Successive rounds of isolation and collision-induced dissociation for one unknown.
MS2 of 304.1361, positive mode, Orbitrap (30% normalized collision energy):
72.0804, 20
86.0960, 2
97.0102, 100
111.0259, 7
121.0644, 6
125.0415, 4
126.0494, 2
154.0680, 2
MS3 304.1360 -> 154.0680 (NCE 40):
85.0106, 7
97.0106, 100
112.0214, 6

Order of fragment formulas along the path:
C17H22NO2S+ -(C9H10O2)-> C8H12NS+
Precursor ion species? [M+H]+
MolecularFormula: C17H21NO2S
Can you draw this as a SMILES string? CCCN(Cc1ccsc1)C(=O)C(C)Oc1ccccc1
